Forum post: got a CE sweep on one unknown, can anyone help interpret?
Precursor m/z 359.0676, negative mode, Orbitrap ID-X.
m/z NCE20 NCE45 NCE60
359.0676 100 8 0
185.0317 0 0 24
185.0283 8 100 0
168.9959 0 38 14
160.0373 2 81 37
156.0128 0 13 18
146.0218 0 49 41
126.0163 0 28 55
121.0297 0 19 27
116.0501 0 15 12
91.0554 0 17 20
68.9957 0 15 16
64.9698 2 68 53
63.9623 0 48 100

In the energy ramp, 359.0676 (C15H14F3N2O3S-) starts as the base peak and 63.9623 (O2S-) ends as it.
ADDUCT: [M-H]-
FORMULA: C15H15F3N2O3S
SMILES: COCc1ccccc1S(=O)(=O)NCc1cccc(C(F)(F)F)n1
